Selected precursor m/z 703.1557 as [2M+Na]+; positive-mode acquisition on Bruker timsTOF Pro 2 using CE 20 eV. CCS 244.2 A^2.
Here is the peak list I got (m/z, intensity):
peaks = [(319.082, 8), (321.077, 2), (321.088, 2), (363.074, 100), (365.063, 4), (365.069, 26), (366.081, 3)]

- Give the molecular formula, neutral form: C15H17ClN2O5
